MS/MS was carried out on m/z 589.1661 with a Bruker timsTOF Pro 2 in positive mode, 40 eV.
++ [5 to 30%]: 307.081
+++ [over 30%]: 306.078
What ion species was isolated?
[2M+Na]+
Determine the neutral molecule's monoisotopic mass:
283.0878
MolecularFormula:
C13H17NO4S
